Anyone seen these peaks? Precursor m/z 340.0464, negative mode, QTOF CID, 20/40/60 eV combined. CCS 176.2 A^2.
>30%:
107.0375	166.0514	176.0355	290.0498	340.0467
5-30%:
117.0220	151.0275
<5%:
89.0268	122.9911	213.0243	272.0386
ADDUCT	[M-H]-
FORMULA	C15H13F2NO4S
SMILES	COC(=O)c1ccc(NC(=O)Cc2ccsc2)c(OC(F)F)c1
